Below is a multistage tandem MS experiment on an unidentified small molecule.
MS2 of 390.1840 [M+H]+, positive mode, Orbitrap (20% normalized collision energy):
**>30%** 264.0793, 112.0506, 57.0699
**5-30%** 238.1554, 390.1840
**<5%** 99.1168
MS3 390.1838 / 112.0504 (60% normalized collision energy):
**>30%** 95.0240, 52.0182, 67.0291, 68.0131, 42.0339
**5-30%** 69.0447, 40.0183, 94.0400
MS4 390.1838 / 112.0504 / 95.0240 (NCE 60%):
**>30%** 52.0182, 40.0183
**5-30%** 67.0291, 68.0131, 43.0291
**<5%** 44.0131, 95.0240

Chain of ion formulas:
C17H26F2N3O5+, minus C13H20F2O4 gives C4H6N3O+, minus H3N gives C4H3N2O+
FORMULA: C17H25F2N3O5
SMILES: CCCC(CCC)C(=O)Nc1ccn(C2OC(CO)C(O)C2(F)F)c(=O)n1
